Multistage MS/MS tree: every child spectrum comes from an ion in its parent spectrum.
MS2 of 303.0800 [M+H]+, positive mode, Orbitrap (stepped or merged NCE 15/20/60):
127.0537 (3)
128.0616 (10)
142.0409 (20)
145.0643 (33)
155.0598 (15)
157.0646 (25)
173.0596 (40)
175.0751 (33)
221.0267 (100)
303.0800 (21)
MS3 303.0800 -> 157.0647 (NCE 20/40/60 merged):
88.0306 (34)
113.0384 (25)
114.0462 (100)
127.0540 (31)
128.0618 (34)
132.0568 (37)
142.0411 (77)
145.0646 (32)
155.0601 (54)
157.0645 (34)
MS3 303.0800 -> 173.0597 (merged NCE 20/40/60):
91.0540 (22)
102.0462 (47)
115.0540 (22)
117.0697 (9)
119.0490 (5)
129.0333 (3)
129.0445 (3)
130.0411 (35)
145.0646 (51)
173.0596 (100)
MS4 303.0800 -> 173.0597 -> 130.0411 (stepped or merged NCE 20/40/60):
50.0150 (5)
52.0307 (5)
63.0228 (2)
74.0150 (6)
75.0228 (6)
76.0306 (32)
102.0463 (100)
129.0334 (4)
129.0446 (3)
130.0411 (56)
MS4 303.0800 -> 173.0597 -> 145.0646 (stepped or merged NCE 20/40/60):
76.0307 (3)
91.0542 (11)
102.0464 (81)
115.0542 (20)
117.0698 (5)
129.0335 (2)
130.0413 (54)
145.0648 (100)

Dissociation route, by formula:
C15H15N2O3S+ -(C4H6N2O2S)-> C11H9O+
Which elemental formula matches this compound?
C15H14N2O3S
What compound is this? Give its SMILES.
S(=O)(=O)(c1ccc(OC)c2ccccc12)n1cnc(C)c1
